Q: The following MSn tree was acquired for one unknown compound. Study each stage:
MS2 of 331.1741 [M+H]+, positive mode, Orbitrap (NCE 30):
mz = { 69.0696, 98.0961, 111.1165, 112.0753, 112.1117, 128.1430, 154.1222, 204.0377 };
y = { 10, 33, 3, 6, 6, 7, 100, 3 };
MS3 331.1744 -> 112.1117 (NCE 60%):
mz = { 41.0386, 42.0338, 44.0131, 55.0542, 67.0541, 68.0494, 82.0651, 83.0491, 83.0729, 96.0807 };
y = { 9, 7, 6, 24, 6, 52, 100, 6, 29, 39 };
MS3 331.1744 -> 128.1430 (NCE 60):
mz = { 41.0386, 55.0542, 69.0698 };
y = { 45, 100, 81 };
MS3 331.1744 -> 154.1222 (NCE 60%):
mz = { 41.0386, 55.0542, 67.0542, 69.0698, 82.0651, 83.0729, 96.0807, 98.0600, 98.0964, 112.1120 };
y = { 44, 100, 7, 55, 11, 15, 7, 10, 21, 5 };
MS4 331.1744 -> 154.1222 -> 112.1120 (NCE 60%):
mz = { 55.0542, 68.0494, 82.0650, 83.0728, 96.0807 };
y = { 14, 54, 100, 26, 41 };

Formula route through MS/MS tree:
C15H22F3N4O+ -(C8H8F3N3O)-> C7H14N+
C15H22F3N4O+ -(C7H4F3N3O)-> C8H18N+
C15H22F3N4O+ -(C6H6F3N3)-> C9H16NO+ -(C2H2O)-> C7H14N+
Molecular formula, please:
C15H21F3N4O
Structure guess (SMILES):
CC1CCN(C(=O)NCc2nccc(C(F)(F)F)n2)CC1(C)C
